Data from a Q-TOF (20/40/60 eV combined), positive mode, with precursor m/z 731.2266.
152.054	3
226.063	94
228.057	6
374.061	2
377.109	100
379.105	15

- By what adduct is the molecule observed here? [2M+Na]+
- If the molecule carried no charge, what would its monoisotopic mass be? 354.1184
- Elemental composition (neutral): C15H22N4O2S2
- Ring/double-bond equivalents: 7
- Give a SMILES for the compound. Cc1nc2c(s1)C(N(C)S(=O)(=O)c1c[nH]c(C(C)C)n1)CCC2
